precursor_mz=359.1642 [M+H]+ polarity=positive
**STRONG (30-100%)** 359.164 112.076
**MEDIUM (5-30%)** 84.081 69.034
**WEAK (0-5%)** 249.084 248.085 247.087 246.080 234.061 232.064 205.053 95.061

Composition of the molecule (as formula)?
C19H23ClN4O
Exercise: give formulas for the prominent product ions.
232.064 C12H11ClN3+, 112.076 C6H10NO+, 84.081 C5H10N+, 69.034 C4H5O+
What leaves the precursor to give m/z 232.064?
C7H13NO
Assigned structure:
Cc1cc(CN(C)CCN2CCCC2=O)nc(-c2ccc(Cl)cc2)n1
Instrument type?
Bruker timsTOF Pro 2
Collision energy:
20/40/60 eV combined
CCS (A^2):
184.9
